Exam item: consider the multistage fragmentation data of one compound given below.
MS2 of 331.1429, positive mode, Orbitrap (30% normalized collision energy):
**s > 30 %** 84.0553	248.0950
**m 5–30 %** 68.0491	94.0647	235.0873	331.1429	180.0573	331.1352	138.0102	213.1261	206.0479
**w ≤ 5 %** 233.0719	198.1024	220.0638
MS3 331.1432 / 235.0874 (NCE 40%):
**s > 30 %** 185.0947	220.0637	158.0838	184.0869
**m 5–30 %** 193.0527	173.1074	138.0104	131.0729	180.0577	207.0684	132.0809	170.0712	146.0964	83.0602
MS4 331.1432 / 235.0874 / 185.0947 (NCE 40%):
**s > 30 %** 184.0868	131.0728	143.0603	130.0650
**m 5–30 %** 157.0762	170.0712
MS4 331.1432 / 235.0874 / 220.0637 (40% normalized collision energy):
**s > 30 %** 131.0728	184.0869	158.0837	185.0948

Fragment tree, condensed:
C16H20ClN6+, minus C4H6N3 gives C12H14ClN3+, minus CH3Cl gives C11H11N3+
C16H20ClN6+, minus C4H6N3 gives C12H14ClN3+, minus CH3 gives C11H11ClN3+
Adduct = [M+H]+
Formula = C16H19ClN6
Smiles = CC(C)c1c(NCc2cnnn2C)cnn1-c1ccccc1Cl
